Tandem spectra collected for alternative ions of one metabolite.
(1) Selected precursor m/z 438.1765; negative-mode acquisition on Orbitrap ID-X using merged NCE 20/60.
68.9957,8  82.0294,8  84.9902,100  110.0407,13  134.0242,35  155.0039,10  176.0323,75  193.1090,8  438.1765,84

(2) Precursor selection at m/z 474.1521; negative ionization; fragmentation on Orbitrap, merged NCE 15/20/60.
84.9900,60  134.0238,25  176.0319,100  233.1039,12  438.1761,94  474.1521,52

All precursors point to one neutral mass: 439.1838 from 438.1765 as [M-H]-; 439.1827 from 474.1521 as [M+Cl]-.
Q: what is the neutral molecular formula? C20H24F3N5O3. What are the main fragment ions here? from the [M+Cl]- precursor, 438.1761 C20H23F3N5O3-; 84.9900 CF3O-. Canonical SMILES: Cn1nc(C2CCN(CC(=O)Nc3ccc(OC(F)(F)F)cc3)CC2)n(C2CC2)c1=O.
